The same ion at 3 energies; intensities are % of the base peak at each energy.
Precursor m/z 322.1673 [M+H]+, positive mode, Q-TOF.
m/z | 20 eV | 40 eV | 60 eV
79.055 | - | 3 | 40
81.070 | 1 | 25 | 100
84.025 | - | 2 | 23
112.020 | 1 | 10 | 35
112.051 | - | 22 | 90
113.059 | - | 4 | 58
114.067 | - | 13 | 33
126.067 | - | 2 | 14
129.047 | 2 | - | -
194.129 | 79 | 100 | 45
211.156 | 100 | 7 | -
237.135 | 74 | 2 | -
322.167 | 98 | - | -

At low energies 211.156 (C10H19N4O+) dominates the spectrum; 81.070 (C6H9+) does so at high energies.
Question: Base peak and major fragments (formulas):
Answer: 237.135 C11H17N4O2+, 211.156 C10H19N4O+, 114.067 C4H8N3O+, 112.020 C5H3FNO+, 84.025 C4H3FN+, 81.070 C6H9+, 79.055 C6H7+
Question: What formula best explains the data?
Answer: C15H20FN5O2
Question: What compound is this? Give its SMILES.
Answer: Cn1c(CC2CCCCC2NC(=O)c2cc(F)c[nH]2)n[nH]c1=O
